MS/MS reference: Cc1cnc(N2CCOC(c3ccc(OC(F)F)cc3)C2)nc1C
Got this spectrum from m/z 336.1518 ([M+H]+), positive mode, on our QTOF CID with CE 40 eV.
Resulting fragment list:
107.061 = 12.0
108.081 = 7.4
123.089 = 8.4
124.088 = 7.5
148.087 = 17.0
150.103 = 100.0
224.119 = 9.4
290.111 = 11.5
291.118 = 6.3
292.126 = 8.8
318.142 = 6.5
336.153 = 7.4
